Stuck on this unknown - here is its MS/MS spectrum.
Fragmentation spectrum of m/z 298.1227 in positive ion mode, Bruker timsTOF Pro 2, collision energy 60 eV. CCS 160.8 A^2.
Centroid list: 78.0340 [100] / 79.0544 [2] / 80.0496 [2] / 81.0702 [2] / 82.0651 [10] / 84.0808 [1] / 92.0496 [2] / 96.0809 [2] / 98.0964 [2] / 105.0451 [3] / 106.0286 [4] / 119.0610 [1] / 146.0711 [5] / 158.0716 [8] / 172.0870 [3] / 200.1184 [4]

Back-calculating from [M+H]+, 298.1227 - 1.0073 yields a neutral mass of 297.1154 Da.
formula_candidates=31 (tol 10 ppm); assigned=C13H19N3O3S; error=+2.4 ppm; rdbe=6
Proposed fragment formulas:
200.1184 C12H14N3+, loss of CH6O3S
158.0716 C9H8N3+, loss of C4H12O3S
146.0711 C8H8N3+, loss of C5H12O3S
82.0651 C5H8N+, loss of C8H12N2O3S
78.0340 C5H4N+, loss of C8H16N2O3S
The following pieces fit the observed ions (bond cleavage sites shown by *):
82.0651 *C1CCCCN1*
78.0340 *c1ccccn1
Formula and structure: C13H19N3O3S; CS(=O)(=O)NCC1CCCCN1C(=O)c1ccccn1
Remember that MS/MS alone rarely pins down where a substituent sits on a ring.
